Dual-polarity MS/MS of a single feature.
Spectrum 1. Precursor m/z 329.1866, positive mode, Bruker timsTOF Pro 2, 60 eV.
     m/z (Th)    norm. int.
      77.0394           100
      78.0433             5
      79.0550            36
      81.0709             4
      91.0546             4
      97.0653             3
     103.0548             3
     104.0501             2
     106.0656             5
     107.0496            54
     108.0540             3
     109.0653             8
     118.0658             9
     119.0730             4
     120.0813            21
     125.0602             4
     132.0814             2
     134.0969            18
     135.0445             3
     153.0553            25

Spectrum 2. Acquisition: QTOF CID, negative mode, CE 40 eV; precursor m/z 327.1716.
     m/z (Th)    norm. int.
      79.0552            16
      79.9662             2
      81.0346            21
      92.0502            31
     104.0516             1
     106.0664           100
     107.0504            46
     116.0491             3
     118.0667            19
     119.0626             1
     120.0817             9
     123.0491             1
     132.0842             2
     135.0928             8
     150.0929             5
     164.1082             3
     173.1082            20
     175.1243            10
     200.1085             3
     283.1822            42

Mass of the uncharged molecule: 328.1793 from 329.1866 as [M+H]+; 328.1789 from 327.1716 as [M-H]-.
Q: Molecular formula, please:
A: C19H24N2O3
Q: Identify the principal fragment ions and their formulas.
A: from the [M-H]- precursor, 283.1822 C18H23N2O-; 107.0504 C7H7O-; 106.0664 C7H8N-; 92.0502 C6H6N-; 81.0346 C5H5O-
Q: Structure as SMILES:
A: Cc1cc(C(C)N2CCN(c3ccccc3)C(C)C2)oc1C(=O)O
